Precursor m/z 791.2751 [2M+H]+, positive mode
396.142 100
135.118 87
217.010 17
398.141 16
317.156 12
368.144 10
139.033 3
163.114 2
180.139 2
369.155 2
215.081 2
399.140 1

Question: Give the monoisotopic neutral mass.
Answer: 395.1337
Question: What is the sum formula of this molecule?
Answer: C18H25N3O3S2
Question: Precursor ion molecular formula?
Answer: C36H51N6O6S4+
Question: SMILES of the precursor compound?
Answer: CS(=O)(=O)Nc1nc2c(s1)CN(C(=O)C13CC4CC(CC(C4)C1)C3)CC2
Question: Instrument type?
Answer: Bruker timsTOF Pro 2
Question: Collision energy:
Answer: 60 eV
Question: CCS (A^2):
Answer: 269.8
